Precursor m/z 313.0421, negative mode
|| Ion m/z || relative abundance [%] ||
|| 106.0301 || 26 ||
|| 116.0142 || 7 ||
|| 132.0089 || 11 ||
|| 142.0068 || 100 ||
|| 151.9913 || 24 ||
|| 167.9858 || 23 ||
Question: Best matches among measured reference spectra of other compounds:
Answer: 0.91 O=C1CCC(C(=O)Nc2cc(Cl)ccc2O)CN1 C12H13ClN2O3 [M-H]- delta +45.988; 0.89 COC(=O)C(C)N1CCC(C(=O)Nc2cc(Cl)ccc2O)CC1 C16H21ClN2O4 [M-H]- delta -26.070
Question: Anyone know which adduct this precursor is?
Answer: [M-H]-
Question: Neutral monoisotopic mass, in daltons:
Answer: 314.0492
Question: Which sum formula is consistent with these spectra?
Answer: C13H15ClN2O3S
Question: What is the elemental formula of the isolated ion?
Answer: C13H14ClN2O3S-
Question: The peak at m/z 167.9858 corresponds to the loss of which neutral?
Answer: C6H11NOS
Question: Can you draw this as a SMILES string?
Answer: CCC(=O)N1CSCC1C(=O)Nc1cc(Cl)ccc1O
Question: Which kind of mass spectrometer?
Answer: Bruker timsTOF Pro 2
Question: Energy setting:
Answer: 60 eV
Question: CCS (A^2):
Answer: 169.2
